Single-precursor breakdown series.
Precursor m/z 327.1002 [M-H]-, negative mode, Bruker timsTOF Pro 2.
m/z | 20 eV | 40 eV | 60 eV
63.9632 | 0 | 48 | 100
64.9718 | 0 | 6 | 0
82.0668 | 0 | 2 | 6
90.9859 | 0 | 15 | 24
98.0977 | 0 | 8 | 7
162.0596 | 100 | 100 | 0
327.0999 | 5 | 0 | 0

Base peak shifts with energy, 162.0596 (C6H12NO2S-) first, then 63.9632 (O2S-) at the top of the ramp.
fragments	162.0596 C6H12NO2S-; 90.9859 C2H3O2S-; 63.9632 O2S-
formula	C12H19F3N2O3S
smiles	CC1CCS(=O)(=O)CCN1C(=O)NCC1(C(F)(F)F)CC1
